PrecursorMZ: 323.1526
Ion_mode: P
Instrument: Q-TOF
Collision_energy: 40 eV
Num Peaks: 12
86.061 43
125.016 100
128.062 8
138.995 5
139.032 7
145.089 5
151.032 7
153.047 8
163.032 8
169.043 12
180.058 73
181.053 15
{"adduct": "[M+H]+", "formula": "C17H23ClN2O2", "smiles": "CC1(C)CC(NC(=O)N2CCC(O)C2c2ccc(Cl)cc2)C1"}
